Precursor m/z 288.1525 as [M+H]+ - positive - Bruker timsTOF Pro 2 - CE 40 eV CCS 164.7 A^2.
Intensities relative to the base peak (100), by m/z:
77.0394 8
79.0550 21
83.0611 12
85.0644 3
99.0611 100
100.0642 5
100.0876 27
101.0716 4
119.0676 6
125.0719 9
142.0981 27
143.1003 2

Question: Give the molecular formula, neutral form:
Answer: C13H19F2N3O2
Question: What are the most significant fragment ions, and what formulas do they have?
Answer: 142.0981 C6H12N3O+, 119.0676 C6H9F2+, 100.0876 C4H10N3+, 99.0611 C6H8F+, 83.0611 C4H7N2+
Question: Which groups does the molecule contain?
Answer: amide
Question: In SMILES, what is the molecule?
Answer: Cc1nc(CCN(C)C(=O)C2CCCC(F)(F)C2)no1
